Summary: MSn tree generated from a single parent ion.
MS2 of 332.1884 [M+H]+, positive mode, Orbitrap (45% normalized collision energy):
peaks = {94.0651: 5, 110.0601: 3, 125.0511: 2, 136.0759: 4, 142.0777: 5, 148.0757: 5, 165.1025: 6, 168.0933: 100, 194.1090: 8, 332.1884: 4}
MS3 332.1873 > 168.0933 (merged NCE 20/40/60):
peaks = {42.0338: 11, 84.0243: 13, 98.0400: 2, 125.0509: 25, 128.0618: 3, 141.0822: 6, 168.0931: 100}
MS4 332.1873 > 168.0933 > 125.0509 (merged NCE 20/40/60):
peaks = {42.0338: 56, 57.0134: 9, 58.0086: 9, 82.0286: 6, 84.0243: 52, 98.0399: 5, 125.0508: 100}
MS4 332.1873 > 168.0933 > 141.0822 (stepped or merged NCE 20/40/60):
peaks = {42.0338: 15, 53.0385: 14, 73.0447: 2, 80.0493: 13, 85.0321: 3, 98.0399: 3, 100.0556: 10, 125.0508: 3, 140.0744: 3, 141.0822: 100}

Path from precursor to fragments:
C17H23FN5O+ -(C9H12N2O)-> C8H11FN3+ -(C2H5N)-> C6H6FN2+
C17H23FN5O+ -(C9H12N2O)-> C8H11FN3+ -(CHN)-> C7H10FN2+
{"formula": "C17H22FN5O", "smiles": "Cc1nc(C)c(F)c(N2CCN(Cc3ccn(C)c(=O)c3)CC2)n1"}
